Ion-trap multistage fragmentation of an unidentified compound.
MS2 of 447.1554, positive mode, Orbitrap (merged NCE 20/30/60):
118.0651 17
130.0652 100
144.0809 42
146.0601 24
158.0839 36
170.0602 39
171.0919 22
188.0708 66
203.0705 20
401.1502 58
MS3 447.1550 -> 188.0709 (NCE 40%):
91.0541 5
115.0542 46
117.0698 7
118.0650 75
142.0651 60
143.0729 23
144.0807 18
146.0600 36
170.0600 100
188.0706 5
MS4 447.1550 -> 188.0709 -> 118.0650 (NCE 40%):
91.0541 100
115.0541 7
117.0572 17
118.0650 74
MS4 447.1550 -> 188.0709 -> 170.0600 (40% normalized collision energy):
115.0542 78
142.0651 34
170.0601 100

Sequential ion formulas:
C25H23N2O6+ -(C14H13NO4)-> C11H10NO2+ -(C3H2O2)-> C8H8N+
C25H23N2O6+ -(C14H13NO4)-> C11H10NO2+ -(H2O)-> C11H8NO+
- Which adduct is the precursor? [M+H]+
- Which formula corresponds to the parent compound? C25H22N2O6
- Putative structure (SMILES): c1cccc2[nH]cc(CC(NC(=O)COc3ccc4c5c(c(=O)oc4c3)CCC5)C(=O)O)c12
